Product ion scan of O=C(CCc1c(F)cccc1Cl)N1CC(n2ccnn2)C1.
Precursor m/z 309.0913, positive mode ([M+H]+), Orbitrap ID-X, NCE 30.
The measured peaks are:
56.049:100 [C3H6N+] 68.049:11 [C4H6N+] 70.040:4 [C2H4N3+] 97.010:8 97.076:10 125.082:38 [C5H9N4+] 139.098:12 [C6H11N4+] 143.006:8 [C7H5ClF+] 157.021:77 [C8H7ClF+] 309.091:4 [C14H15ClFN4O+]
